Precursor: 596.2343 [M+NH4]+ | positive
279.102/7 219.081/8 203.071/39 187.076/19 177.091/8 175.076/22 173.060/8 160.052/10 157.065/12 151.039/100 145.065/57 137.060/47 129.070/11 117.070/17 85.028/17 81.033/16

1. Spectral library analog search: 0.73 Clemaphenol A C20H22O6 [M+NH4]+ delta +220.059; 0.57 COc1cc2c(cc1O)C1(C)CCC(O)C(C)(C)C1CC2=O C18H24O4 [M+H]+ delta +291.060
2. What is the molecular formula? C28H34O13
3. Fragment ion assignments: 203.071 C12H11O3+, 175.076 C11H11O2+, 151.039 C8H7O3+, 145.065 C10H9O+, 137.060 C8H9O2+
4. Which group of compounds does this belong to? Lignans, neolignans and related compounds > Lignan glycosides
5. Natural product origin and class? Shikimates and Phenylpropanoids; Lignans
6. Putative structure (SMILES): COc1cc(C2OCC3(OC(C)=O)C(c4ccc(OC5OC(CO)C(O)C(O)C5O)c(OC)c4)OCC23)ccc1O
7. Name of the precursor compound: 8-Hydroxypinoresinol-acetat
8. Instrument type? Orbitrap ID-X
9. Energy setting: NCE 60
